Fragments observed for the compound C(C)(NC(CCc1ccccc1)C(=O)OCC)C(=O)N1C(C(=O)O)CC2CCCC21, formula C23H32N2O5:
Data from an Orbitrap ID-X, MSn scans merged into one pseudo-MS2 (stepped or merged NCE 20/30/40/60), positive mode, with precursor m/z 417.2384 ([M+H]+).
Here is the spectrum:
#mz	abundance	annotation
65.0384	43	C5H5+
91.0541	100	C7H7+
110.0963	13	C7H12N+
115.0541	43	C9H7+
117.0697	100	C9H9+
130.0861	23	C6H12NO2+
160.1119	13	C11H14N+
234.1485	37	C14H20NO2+
